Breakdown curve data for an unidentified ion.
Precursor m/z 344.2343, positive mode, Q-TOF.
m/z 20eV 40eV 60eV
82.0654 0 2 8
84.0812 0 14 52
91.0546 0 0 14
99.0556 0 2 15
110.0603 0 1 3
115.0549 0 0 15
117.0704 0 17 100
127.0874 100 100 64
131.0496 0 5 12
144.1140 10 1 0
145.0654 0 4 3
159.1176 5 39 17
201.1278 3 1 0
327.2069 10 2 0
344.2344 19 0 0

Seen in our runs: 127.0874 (C6H11N2O+) tops the low-energy scan, 117.0704 (C9H9+) tops the high-energy scan.
What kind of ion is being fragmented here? [M+H]+
Give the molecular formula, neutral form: C20H29N3O2
Compound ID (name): 4-[2-(4,4-dimethyl-1,2,3,4-tetrahydronaphthalen-1-yl)acetamido]piperidine-1-carboxamide
Top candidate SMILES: CC1(C)CCC(CC(=O)NC2CCN(C(N)=O)CC2)c2ccccc21
